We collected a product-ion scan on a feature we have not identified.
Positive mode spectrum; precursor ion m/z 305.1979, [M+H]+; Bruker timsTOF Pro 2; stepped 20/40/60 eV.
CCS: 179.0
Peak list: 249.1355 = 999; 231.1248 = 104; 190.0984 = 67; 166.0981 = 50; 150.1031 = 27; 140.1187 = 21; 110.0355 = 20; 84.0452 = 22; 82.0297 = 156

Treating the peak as [M+H]+ leaves a neutral of 305.1979 - 1.0073 = 304.1906 Da.
A 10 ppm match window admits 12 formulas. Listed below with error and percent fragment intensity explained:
C13H25FN4O3 -1.5 ppm, 98%
C16H24N4O2 +2.3 ppm, 100%
C14H29N2O3P -3.1 ppm, 100%
C9H21FN10O +7.4 ppm, 100%
Equal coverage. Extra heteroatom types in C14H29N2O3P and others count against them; C16H24N4O2 stands (+2.3 ppm, RDBE 7).
Explaining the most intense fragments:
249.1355 C12H17N4O2+, loss of butene (C4H8)
231.1248 C12H15N4O+, loss of C4H10O
166.0981 C8H12N3O+, loss of C8H13NO
82.0297 C4H4NO+, loss of C12H21N3O
Fragment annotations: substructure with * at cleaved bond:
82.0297 *c1cc(C)no1
Assigned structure Cc1cc(C(=O)Nc2cc(C(C)(C)C)nn2C(C)(C)C)on1; molecular formula C16H24N4O2.
